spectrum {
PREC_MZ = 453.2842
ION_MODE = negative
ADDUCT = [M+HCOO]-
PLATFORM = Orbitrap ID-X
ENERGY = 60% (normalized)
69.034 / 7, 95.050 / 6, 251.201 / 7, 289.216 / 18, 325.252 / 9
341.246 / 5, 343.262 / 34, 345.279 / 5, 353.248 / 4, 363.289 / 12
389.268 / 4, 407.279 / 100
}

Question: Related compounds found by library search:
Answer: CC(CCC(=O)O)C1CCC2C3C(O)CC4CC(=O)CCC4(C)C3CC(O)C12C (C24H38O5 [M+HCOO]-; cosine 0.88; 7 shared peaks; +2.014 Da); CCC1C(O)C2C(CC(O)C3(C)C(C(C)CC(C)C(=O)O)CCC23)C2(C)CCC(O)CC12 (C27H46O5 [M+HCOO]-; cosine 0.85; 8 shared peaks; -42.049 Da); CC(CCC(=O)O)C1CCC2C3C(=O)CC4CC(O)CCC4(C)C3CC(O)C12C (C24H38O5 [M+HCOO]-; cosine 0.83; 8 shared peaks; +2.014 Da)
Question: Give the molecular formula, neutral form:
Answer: C24H40O5
Question: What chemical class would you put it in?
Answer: Lipids and lipid-like molecules > Steroids and steroid derivatives > Bile acids, alcohols and derivatives
Question: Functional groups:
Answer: carboxylic acid; alcohol; steroid-type tetracycle
Question: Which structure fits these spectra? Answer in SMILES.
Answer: CC(CCC(=O)O)C1CCC2C3C(O)CC4CC(O)CCC4(C)C3CC(O)C12C
Question: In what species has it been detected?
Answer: Homo sapiens, Caenorhabditis elegans
